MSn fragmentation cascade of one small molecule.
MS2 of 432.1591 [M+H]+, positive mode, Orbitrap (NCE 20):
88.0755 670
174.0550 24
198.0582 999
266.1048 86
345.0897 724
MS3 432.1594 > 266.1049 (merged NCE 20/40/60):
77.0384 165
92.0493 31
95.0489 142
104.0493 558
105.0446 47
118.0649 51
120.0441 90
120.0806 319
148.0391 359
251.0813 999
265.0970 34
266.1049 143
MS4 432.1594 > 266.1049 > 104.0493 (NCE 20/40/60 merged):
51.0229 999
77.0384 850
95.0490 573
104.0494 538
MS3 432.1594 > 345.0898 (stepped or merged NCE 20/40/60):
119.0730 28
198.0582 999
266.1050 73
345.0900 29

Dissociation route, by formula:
C21H26N3O5S+ -(C4H9NO)-> C17H17N2O4S+
Question: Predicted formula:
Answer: C21H25N3O5S
Question: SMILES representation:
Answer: CC(C(=O)Nc1ccccc1C(=O)N1CCOCC1)N(c1ccccc1)S(C)(=O)=O
Question: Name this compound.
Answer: 2-[(methylsulfonyl)anilino]-N-[2-(4-morpholinylcarbonyl)phenyl]propanamide
